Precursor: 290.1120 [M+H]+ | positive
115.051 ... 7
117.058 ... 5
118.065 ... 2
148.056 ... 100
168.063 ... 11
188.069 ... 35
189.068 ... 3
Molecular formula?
C12H14F3N3O2
Identify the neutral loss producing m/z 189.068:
C2H6F3N
Double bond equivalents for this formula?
6
Structural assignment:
CNC(=O)NC(=O)CNc1ccccc1CC(F)(F)F
Which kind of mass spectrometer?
Bruker timsTOF Pro 2
Collision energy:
40 eV
CCS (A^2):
161.8
